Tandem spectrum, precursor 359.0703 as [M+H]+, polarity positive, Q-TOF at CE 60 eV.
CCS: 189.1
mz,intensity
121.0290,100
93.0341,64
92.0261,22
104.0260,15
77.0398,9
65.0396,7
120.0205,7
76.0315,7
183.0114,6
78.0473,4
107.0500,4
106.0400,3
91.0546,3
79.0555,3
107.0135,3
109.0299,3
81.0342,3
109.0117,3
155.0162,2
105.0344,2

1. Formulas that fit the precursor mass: C17H14N2O5S (+1.9 ppm), C14H21ClF2O2S2 (-2.6 ppm), C12H15ClF4N4S (-3.3 ppm), C7H19Cl2F2N6O2P (-6.1 ppm), C13H20ClFO6S (-6.4 ppm); 143 CHNOPSFCl formulas within 10 ppm
2. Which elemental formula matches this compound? C17H14N2O5S
3. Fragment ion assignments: 121.0290 C7H5O2+; 104.0260 C7H4O+; 93.0341 C6H5O+; 92.0261 C6H4O+; 77.0398 C6H5+
4. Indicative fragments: 77.0398 = phenyl
5. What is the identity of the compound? 3-(2,3-dihydro-1,4-benzodioxin-6-yl)-5-(4-methanesulfonylphenyl)-1,2,4-oxadiazole
6. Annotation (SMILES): CS(=O)(=O)c1ccc(-c2nc(-c3ccc4c(c3)OCCO4)no2)cc1
